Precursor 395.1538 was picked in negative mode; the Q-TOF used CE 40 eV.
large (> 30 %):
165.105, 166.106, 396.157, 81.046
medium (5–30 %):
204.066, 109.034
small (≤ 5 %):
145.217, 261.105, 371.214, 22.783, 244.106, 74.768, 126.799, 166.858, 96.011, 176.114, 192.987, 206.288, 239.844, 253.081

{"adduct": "[M-H]-", "formula": "C21H21FN4O3", "smiles": "Cc1c(C(=O)Nc2ccc(Oc3ccc(F)cc3)nc2)cnn1C1CCOCC1", "name": "N-[6-(4-fluorophenoxy)pyridin-3-yl]-5-methyl-1-(oxan-4-yl)-1H-pyrazole-4-carboxamide"}
